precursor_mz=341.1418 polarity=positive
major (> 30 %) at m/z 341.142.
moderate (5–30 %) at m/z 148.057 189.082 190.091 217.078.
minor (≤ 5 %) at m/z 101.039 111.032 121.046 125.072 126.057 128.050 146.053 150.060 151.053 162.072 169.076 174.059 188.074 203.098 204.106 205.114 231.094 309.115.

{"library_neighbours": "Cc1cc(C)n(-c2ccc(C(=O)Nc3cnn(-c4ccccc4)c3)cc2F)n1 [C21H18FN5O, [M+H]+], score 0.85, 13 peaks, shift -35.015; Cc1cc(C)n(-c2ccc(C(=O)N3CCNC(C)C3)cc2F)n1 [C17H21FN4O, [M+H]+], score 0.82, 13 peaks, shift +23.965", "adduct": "[M+H]+", "neutral_mass": "340.1336", "formula": "C18H17FN4O2", "precursor_ion": "C18H18FN4O2+", "fragments": "217.078 C12H10FN2O+; 190.091 C11H11FN2+; 189.082 C11H10FN2+", "groups": "amide; methoxy; benzene ring; pyridine; pyrazole; aryl fluoride", "smiles": "c1(-n2nc(C)cc2C)ccc(C(=O)Nc2cnccc2OC)cc1F", "instrument": "Bruker timsTOF Pro 2", "collision_energy": "stepped 20/40/60 eV", "ccs": "192.0"}
